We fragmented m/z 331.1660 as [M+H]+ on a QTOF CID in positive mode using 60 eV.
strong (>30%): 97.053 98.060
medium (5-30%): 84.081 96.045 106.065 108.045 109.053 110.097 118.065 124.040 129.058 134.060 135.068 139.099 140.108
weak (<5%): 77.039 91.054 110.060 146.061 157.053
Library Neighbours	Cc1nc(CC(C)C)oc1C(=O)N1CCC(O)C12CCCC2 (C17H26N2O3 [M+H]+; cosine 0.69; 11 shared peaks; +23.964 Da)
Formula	C18H22N2O4
Rdbe	9
Groups	amide, benzene ring
Smiles	Cc1nc(CC(C)C)oc1C(=O)Nc1ccc(OC2COC2)cc1
